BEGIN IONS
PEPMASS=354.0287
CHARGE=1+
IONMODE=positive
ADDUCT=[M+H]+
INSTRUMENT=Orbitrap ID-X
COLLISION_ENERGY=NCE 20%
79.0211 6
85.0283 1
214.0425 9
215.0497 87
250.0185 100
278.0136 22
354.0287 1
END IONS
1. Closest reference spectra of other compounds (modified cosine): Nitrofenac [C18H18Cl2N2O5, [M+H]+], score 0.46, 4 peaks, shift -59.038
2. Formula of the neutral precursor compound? C16H13Cl2NO4
3. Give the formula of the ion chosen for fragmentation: C16H14Cl2NO4+
4. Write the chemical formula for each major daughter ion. 278.0136 C14H10Cl2NO+, 250.0185 C13H10Cl2N+, 214.0425 C13H9ClN+
5. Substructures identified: carboxylic acid; ester; aniline nitrogen; benzene ring; aryl chloride
6. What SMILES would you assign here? c1cccc(CC(=O)OCC(=O)O)c1Nc1c(Cl)cccc1Cl
7. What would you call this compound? Aceclofenac
